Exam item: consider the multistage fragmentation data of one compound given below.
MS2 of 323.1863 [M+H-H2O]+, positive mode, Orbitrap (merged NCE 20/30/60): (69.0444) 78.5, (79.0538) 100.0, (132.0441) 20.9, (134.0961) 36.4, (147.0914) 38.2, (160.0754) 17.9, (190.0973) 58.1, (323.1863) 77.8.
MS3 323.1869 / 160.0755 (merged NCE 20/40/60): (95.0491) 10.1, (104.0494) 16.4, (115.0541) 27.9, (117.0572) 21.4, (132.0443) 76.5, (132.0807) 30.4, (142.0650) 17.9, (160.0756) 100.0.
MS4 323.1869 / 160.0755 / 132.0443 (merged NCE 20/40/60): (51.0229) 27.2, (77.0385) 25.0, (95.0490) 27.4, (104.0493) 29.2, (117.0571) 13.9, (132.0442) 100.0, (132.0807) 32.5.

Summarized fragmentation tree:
C19H23N4O+, minus C9H13N3 gives C10H10NO+, minus C2H4 gives C8H6NO+
1. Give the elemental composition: C19H24N4O2
2. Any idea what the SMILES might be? O=C(NC1CC(Cn2cccn2)CC1O)N1CCCc2ccccc21
